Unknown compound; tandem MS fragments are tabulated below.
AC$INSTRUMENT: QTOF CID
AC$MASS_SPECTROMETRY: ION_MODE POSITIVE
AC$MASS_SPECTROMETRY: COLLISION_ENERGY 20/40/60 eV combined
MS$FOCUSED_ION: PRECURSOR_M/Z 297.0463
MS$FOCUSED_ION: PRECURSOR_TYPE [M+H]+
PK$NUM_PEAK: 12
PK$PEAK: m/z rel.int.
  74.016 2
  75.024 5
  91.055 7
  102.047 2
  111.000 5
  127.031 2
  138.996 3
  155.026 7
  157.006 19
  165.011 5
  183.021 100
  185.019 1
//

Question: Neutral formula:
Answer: C13H13ClN2O2S
Question: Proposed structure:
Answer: Clc1cc(CNCc2cncs2)cc2c1OCCO2
Question: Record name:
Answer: [(8-chloro-2,3-dihydro-1,4-benzodioxin-6-yl)methyl][(1,3-thiazol-5-yl)methyl]amine
